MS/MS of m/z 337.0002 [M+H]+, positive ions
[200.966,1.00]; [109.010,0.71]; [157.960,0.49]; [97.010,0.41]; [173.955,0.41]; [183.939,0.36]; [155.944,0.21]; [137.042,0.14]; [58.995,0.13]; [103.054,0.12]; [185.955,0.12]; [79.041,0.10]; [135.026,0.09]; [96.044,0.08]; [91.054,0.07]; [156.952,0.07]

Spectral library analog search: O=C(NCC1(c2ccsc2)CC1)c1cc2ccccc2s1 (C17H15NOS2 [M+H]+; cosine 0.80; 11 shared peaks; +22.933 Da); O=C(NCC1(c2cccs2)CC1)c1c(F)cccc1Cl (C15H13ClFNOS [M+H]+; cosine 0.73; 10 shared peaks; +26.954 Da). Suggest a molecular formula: C14H13BrN2OS. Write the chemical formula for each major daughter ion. 200.966 C6H6BrN2O+, 157.960 C5H5BrN+, 109.010 C6H5S+. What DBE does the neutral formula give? 9. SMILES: O=C(NCC1(c2ccsc2)CC1)c1cncc(Br)c1. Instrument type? Orbitrap ID-X. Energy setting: NCE 60%.
